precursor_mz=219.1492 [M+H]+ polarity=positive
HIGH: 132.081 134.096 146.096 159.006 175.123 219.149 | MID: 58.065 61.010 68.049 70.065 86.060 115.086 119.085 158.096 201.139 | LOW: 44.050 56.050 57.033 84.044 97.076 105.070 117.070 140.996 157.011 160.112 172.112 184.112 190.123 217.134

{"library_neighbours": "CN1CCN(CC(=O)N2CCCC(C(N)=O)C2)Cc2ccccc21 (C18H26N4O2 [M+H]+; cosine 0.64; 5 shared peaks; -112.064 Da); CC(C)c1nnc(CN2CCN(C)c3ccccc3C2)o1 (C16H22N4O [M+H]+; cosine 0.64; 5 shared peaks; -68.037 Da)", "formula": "C13H18N2O", "diagnostic_ions": "70.065 = pyrrolinium (proline/pyrrolidine immonium)", "smiles": "OC1CNCC1N1CCc2ccccc2C1", "instrument": "Orbitrap ID-X", "collision_energy": "NCE 30%"}
